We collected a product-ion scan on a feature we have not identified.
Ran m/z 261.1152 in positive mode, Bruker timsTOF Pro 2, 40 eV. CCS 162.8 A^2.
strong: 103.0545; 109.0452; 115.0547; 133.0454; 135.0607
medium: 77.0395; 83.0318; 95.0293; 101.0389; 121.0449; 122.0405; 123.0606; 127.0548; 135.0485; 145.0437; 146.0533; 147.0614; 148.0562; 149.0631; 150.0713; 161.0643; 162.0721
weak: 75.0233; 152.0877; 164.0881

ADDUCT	[M+H]+
NEUTRAL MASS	260.1073
PRECURSOR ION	C13H14FN4O+
FRAGMENTS	162.0721 C10H9FN+, 135.0607 C9H8F+, 135.0485 C8H6FN+, 133.0454 C9H6F+, 121.0449 C8H6F+, 115.0547 C9H7+, 109.0452 C7H6F+, 103.0545 C8H7+
DIAGNOSTIC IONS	109.0452 = fluorobenzyl
FORMULA	C13H13FN4O
RDBE	9
GROUPS	amide, benzene ring, aryl fluoride
SMILES	O=C(Cn1ccnn1)NC1(c2cccc(F)c2)CC1
